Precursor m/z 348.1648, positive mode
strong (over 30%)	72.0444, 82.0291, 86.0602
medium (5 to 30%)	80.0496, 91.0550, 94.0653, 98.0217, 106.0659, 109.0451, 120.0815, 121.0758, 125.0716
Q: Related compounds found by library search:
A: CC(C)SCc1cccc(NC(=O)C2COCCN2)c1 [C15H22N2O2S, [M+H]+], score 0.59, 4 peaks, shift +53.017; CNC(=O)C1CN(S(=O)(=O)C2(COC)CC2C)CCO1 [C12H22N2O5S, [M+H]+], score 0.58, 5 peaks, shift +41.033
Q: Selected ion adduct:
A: [M+H]+
Q: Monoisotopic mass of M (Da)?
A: 347.1569
Q: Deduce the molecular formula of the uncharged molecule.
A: C14H20F3N5O2
Q: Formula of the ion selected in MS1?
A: C14H21F3N5O2+
Q: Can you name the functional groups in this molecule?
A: amide, trifluoromethyl
Q: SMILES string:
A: O=C(c1cn(CC(=O)N(C)C)nn1)N1CCCCCC1C(F)(F)F
Q: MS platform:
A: Bruker timsTOF Pro 2
Q: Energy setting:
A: 60 eV
Q: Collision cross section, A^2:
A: 176.7
